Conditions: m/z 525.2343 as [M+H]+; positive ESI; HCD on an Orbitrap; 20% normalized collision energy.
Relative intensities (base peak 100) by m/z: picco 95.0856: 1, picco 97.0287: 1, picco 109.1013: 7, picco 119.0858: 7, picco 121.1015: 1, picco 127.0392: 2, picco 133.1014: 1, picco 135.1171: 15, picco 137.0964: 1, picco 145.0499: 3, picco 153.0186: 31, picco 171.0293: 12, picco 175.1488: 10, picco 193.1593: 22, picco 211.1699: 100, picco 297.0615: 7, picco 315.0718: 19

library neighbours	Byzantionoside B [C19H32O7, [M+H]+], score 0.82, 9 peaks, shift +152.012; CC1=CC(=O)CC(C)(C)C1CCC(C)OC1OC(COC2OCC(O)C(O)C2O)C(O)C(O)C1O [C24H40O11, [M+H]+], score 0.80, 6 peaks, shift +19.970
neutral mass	524.2258
formula	C26H36O11
fragments	315.0718 C13H15O9+, 211.1699 C13H23O2+, 193.1593 C13H21O+, 175.1488 C13H19+, 171.0293 C7H7O5+, 153.0186 C7H5O4+, 135.1171 C10H15+, 119.0858 C9H11+
groups	ester; ketone; phenol; alcohol; glycoside; benzene ring
smiles	CC1=CC(=O)CC(C)(C)C1CCC(C)OC1OC(COC(=O)c2cc(O)c(O)c(O)c2)C(O)C(O)C1O
